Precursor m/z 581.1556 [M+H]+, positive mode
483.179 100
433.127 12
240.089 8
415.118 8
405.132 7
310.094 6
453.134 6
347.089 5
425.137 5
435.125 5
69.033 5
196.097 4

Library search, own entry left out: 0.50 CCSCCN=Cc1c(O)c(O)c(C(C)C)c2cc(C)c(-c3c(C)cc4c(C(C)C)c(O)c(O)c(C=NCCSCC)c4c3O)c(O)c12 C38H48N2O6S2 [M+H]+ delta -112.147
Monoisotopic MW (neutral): 580.1483
Candidate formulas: C23H26FN6O9P (+0.1 ppm), C19H35Cl2FN6O5S2 (+2.0 ppm), C33H25F5O2S (-2.1 ppm), C27H25ClF4N4O4 (-3.0 ppm); 418 CHNOPSFCl formulas within 5 ppm
What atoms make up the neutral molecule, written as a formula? C23H26FN6O9P
Identify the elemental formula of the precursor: C23H27FN6O9P+
Fragmentation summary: 483.179 C23H24FN6O5+; 69.033 C4H5O+
Which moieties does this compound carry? lactam, methoxy, aniline nitrogen, phosphate, benzene ring, pyridine, pyrimidine
Any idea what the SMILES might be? COc1cc(Nc2ncc(F)c(Nc3ccc4c(n3)N(COP(=O)(O)O)C(=O)C(C)(C)O4)n2)cc(OC)c1OC
Name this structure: Fostamatinib
MS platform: Orbitrap ID-X
CE: NCE 15/20/60 merged
